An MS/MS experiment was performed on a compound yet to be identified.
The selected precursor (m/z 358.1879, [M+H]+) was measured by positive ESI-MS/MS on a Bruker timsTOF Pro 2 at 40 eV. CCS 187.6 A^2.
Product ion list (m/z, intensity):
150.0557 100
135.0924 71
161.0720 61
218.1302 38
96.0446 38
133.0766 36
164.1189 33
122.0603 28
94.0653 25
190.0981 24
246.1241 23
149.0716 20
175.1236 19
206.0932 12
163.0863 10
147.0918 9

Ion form [M+H]+; neutral M computed as 358.1879 - 1.0073 = 357.1806.
Within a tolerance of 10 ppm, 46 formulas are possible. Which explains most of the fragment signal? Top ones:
C18H23N5O3 +1.5 ppm, 100%
C13H24ClN9O +3.9 ppm, 100%
C12H24N9O2P +4.4 ppm, 100%
C16H22F3N5O +8.3 ppm, 100%
C13H21F2N9O -8.6 ppm, 100%
Tie-break: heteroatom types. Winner C18H23N5O3 (+1.5 ppm, RDBE 10); runner-up C13H24ClN9O needs more element kinds.
Peak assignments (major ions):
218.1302 C12H16N3O+, loss of C6H8N2O2
161.0720 C9H9N2O+, loss of C9H15N3O2
150.0557 C8H8NO2+, loss of C10H16N4O
135.0924 C8H11N2+, loss of C10H13N3O3
96.0446 C5H6NO+, loss of C13H18N4O2
Bond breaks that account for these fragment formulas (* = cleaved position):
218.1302 *C1CC(=O)N(C2CC2)C1c1cnn(C)c1C
150.0557 *C(=O)C1CC(=O)N(C2CC2)C1*
96.0446 *Cc1ncoc1C
Correct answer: Cc1ocnc1CNC(=O)C1CC(=O)N(C2CC2)C1c1cnn(C)c1C with formula C18H23N5O3
